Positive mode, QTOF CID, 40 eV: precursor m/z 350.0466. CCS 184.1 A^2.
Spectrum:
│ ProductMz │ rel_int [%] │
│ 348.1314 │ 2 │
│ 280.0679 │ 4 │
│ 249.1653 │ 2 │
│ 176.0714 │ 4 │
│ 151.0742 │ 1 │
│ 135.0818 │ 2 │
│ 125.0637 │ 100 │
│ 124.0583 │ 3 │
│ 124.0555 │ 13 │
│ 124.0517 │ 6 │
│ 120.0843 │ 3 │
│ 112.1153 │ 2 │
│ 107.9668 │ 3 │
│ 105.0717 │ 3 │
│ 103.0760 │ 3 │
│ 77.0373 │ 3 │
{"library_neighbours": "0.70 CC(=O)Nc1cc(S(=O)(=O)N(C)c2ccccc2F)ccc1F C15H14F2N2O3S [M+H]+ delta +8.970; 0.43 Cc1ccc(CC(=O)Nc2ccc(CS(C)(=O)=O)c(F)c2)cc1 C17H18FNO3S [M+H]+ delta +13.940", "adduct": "[M+H]+", "neutral_mass": "349.0396", "candidate_formulas": "C14H11F4NO3S (-0.7 ppm), C16H9F2NO6 (-1.3 ppm), C14H9ClFN5O3 (+4.4 ppm), C9H16ClNO11 (-5.3 ppm), C14H6F3N5O3 (-8.5 ppm); 116 CHNOPSFCl formulas within 10 ppm", "formula": "C14H11F4NO3S", "fragments": "125.0637 C7H8FN+, 124.0555 C7H7FN+, 77.0373 C6H5+", "smiles": "S(=O)(=O)(Nc1cc(C)ccc1F)c1ccc(OC(F)(F)F)cc1"}
